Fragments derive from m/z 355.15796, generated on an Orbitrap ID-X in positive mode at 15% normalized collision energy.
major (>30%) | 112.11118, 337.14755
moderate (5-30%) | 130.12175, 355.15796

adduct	[M+H]+
neutral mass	354.1510
candidate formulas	C18H24ClFN2O2 (-1.0 ppm), C14H22F4N4S (+1.6 ppm), C11H18N10O4 (-1.6 ppm), C19H22N4OS (-2.1 ppm); 33 CHNOPSFCl formulas within 5 ppm
formula	C18H24ClFN2O2
fragments	337.14755 C18H23ClFN2O+
neutral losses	H2O (water) to 337.14755
smiles	CN(CC1(O)CCCC1)C(=O)NC1CC(c2ccc(F)c(Cl)c2)C1
